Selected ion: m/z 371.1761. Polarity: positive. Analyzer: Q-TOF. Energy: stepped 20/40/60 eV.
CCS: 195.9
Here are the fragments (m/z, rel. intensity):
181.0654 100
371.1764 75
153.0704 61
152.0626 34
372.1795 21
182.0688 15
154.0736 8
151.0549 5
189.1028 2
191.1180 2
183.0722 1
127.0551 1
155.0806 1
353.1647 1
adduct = [M+H]+
neutral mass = 370.1681
precursor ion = C24H23N2O2+
fragments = 181.0654 C13H9O+; 153.0704 C12H9+; 152.0626 C12H8+; 151.0549 C12H7+
formula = C24H22N2O2
rdbe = 15
groups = amide; lactam; benzene ring
name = N-[3-methyl-4-(2-oxopyrrolidin-1-yl)phenyl]-[1,1'-biphenyl]-2-carboxamide
smiles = Cc1cc(NC(=O)c2ccccc2-c2ccccc2)ccc1N1CCCC1=O
